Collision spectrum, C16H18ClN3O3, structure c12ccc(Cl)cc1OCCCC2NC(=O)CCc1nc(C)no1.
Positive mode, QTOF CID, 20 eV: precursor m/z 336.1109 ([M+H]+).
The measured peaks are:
INTENSE, >30%: 181.0422 | MODERATE, 5-30%: 139.0510 156.0777 | FAINT, <5%: 125.0164 146.0733
CCS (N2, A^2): 183.2
